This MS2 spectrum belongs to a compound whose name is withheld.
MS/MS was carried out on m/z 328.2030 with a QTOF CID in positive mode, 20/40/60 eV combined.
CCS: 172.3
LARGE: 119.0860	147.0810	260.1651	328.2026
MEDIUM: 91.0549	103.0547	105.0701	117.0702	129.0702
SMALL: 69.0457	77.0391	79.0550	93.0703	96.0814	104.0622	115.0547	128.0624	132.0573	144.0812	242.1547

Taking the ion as [M+H]+, the neutral mass is 328.2030 - 1.0073 = 327.1957 Da.
Neutral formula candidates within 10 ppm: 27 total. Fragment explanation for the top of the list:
C16H26FN3O3 -0.3 ppm, 55%
C17H30NO3P -1.9 ppm, 67%
C19H25N3O2 +3.2 ppm, 86%
C12H22FN9O +7.9 ppm, 63%
C19H25N3O2 was retained as the molecular formula: +3.2 ppm, RDBE 9, best fragment agreement.
MS2 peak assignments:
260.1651 C16H22NO2+, loss of C3H4N2
147.0810 C10H11O+, loss of C9H15N3O
129.0702 C10H9+, loss of C9H17N3O2
119.0860 C9H11+, loss of C10H15N3O2
117.0702 C9H9+, loss of C10H17N3O2
105.0701 C8H9+, loss of C11H17N3O2
91.0549 C7H7+, loss of C12H19N3O2; benzyl/tropylium
Substructures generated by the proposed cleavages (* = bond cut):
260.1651 *CC1CC(O)C(NCc2cccc3c2COCC3)C1
147.0810 *Cc1cccc2c1COCC2
The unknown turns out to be rac-(1R,2R)-2-{[(3,4-dihydro-1H-2-benzopyran-8-yl)methyl]amino}-4-[(1H-imidazol-1-yl)methyl]cyclopentan-1-ol; its formula is C19H25N3O2 and its SMILES is OC1CC(Cn2ccnc2)CC1NCc1cccc2c1COCC2.
